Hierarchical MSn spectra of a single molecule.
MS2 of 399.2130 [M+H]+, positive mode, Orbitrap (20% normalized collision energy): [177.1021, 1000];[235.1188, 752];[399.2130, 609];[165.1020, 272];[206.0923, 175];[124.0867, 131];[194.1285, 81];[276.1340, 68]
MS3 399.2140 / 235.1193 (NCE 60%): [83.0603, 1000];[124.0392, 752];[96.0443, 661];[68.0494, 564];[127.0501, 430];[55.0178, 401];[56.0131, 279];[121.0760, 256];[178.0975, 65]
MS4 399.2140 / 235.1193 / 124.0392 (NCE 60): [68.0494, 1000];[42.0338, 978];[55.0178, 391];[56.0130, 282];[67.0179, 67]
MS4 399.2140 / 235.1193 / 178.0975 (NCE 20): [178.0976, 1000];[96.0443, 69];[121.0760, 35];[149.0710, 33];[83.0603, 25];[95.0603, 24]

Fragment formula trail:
C20H27N6O3+, minus C9H12N2O gives C11H15N4O2+, minus C5H9N3 gives C6H6NO2+
C20H27N6O3+, minus C9H12N2O gives C11H15N4O2+, minus C2H3NO gives C9H12N3O+
Formula: C20H26N6O3
Smiles: C1(=O)CC(C(=O)NCc2cccnc2N2CCOCC2)C(c2nccn2C)N1C
